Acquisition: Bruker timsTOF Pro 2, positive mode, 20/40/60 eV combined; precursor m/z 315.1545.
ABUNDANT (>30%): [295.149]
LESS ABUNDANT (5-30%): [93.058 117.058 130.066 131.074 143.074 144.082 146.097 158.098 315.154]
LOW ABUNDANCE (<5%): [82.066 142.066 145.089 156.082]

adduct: [M+H]+
formula: C15H23FN2O2S
smiles: CC(C)CS(=O)(=O)N1CCC(F)(Cc2ccccn2)CC1
